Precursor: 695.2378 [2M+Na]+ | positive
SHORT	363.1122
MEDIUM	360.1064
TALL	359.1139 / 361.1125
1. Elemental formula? C17H21ClN2O3
2. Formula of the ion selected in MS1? C34H42Cl2N4NaO6+
3. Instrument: Bruker timsTOF Pro 2
4. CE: 20 eV
5. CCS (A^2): 246.6
